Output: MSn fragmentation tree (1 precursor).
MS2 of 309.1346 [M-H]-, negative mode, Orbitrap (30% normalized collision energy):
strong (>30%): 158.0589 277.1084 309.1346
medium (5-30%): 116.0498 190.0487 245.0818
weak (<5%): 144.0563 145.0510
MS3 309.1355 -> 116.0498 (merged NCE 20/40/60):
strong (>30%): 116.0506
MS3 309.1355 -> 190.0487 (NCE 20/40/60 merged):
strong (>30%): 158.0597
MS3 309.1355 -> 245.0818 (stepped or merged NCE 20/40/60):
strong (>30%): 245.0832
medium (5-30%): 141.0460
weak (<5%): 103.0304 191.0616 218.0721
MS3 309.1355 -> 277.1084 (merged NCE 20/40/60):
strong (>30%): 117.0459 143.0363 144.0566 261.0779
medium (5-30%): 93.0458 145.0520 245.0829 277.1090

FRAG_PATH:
C17H17N4O2- -(C9H11N3O2)-> C8H6N-
C17H17N4O2- -(C2H8O2)-> C15H9N4-
C17H17N4O2- -(CH4O)-> C16H13N4O-
{"formula": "C17H18N4O2", "smiles": "c1(NCC(OC)c2ccccc2OC)ncnc2cnccc12"}
